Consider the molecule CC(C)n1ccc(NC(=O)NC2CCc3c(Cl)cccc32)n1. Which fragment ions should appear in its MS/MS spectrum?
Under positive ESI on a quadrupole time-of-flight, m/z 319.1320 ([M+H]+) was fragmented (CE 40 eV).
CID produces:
<pre>
82.0403 | 4 "C3H4N3+"
109.0511 | 7 "C4H5N4+"
110.0363 | 38
115.0549 | 11 "C9H7+"
116.0621 | 20 "C9H8+"
127.0614 | 11 "C4H7N4O+"
151.0320 | 100 "C9H8Cl+"
152.0822 | 31 "C7H10N3O+"
152.0942 | 5
169.1064 | 6 "C7H13N4O+"
</pre>
